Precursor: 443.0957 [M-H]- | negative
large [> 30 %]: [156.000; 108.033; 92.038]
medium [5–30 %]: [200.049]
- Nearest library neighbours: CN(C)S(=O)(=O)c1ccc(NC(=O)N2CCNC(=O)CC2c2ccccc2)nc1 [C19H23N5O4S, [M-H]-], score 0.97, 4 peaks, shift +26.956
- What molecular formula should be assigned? C21H21ClN4O3S
- Identify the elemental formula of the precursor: C21H20ClN4O3S-
- Putative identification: 1-[(3-chlorophenyl)(phenyl)methyl]-3-[5-(dimethylsulfamoyl)pyridin-2-yl]urea
- Structural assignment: O=S(=O)(c1ccc(NC(=O)NC(c2ccccc2)c2cccc(Cl)c2)nc1)N(C)C
- Instrument: Bruker timsTOF Pro 2
- Which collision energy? 60 eV
- Collision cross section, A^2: 212.8
